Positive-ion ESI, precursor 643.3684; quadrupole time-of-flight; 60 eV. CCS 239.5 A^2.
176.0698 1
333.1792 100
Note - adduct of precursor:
[2M+Na]+
What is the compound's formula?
C16H26N2O4
Label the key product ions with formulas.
333.1792 C16H26N2NaO4+
Q: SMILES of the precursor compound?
O=C(O)CCC1CCN(C(=O)CN2CCCCCC2=O)CC1
Identify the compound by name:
3-{1-[2-(2-oxoazepan-1-yl)acetyl]piperidin-4-yl}propanoic acid
